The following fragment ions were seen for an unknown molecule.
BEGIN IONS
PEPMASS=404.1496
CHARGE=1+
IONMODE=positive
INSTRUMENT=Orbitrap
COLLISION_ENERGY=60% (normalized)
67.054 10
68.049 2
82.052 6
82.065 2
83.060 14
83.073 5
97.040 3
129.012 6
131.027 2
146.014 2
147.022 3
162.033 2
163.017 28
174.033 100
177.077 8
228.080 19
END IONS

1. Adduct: [M+H]+
2. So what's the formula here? C17H21N7O3S
3. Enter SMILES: Cn1cc(-c2cnc(OC3CCN(S(=O)(=O)c4nccn4C)CC3)nc2)cn1
